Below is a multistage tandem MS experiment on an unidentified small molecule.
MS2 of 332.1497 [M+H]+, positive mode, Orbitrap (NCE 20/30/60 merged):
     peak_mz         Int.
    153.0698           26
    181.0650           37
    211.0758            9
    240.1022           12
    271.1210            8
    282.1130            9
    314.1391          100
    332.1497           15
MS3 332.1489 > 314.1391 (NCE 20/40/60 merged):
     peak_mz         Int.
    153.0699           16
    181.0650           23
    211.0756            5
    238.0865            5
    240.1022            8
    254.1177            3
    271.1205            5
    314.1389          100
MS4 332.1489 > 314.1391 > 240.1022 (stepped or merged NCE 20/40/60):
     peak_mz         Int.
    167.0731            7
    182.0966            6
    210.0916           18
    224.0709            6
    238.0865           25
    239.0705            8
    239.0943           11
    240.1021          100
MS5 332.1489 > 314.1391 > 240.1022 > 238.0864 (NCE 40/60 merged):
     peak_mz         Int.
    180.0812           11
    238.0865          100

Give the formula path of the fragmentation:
C18H22NO5+ -(H2O)-> C18H20NO4+ -(C3H6O2)-> C15H14NO2+ -(H2)-> C15H12NO2+
FORMULA	C18H21NO5
CLASS	Amaryllidaceae alkaloids / Tazettine-type amaryllidaceae alkaloids
NAME	Tazettine
SMILES	COC1C=CC23c4cc5c(cc4COC2(O)CN(C)C3C1)OCO5
